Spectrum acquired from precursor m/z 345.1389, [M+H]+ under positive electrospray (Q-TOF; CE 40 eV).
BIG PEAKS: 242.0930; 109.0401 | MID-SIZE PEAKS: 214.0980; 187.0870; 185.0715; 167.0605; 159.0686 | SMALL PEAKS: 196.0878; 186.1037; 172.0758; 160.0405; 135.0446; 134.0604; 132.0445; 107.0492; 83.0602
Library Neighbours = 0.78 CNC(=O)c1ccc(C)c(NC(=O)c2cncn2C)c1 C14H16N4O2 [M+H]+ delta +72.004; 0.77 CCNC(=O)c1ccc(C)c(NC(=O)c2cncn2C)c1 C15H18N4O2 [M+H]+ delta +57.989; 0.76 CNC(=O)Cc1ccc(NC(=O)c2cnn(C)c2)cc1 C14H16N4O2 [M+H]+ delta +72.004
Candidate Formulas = C17H20N4O2S (+2.7 ppm), C16H22ClF5 (-4.1 ppm), C12H26FN2O4PS (-5.4 ppm), C19H18F2N2O2 (-5.8 ppm); 73 CHNOPSFCl formulas within 10 ppm
Formula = C17H20N4O2S
Smiles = Cc1ccc(C(=O)N2CCSCC2)cc1NC(=O)c1cnn(C)c1
Name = 1-methyl-N-[2-methyl-5-(thiomorpholine-4-carbonyl)phenyl]-1H-pyrazole-4-carboxamide
